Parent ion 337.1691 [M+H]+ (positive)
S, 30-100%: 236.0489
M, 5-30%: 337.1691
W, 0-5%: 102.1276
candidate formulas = C16H24N4O2S (-0.5 ppm), C10H23F3N4O5 (-0.7 ppm), C17H25N2O3P (+4.6 ppm); 19 CHNOPSFCl formulas within 5 ppm
formula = C16H24N4O2S
fragments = 236.0489 C10H10N3O2S+
smiles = CC(C)N(C(=O)CSc1ccc(NC(=O)C2CC2)nn1)C(C)C
instrument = Orbitrap ID-X
collision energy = NCE 15%
